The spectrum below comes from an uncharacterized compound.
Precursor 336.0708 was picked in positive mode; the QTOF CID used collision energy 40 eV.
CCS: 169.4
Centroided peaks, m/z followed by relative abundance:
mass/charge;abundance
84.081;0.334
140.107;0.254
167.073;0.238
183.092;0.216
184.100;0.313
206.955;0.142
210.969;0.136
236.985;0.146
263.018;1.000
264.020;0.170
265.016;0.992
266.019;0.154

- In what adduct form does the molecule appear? [M+H]+
- State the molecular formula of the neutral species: C15H18BrN3O
- Substructure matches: amide, aniline nitrogen, nitrile, benzene ring, piperidine, aryl bromide
- 2D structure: CCC(=O)NC1CCCN(c2ccc(Br)cc2C#N)C1
